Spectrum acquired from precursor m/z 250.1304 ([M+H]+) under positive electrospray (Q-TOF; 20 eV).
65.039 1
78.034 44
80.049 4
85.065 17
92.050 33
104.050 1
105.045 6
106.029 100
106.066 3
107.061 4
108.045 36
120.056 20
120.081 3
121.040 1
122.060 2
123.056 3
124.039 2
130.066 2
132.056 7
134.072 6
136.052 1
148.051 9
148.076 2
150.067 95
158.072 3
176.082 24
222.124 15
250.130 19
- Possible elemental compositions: C11H15N5O2 (+2.2 ppm), C10H20ClN3O2 (-5.1 ppm), C6H15F4N5O (+7.4 ppm); 8 CHNOPSFCl formulas within 10 ppm
- Chemical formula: C11H15N5O2
- Which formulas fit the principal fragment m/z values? 85.065 C5H9O+; 80.049 C5H6N+; 78.034 C5H4N+
- In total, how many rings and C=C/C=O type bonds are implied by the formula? 7
- 2D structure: CCOCC(O)Cn1nnnc1-c1ccccn1
